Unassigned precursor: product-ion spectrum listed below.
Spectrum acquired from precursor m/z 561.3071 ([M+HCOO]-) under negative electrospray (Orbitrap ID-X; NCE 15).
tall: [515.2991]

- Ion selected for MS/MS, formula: C31H45O9-
- Which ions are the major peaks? 515.2991 C30H43O7-
- What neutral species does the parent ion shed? CH2O2 (formic acid from the adduct) to 515.2991
- Composition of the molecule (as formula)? C30H44O7
- Which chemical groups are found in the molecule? carboxylic acid; ketone; alcohol; steroid-type tetracycle
- In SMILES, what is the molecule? C1CC2(C)C3=C(C(O)CC2C(C)(C)C1=O)C1(C)C(O)CC(C(C)CC(=O)CC(C)C(=O)O)C1(C)CC3=O
- State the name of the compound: Ganoderic acid A
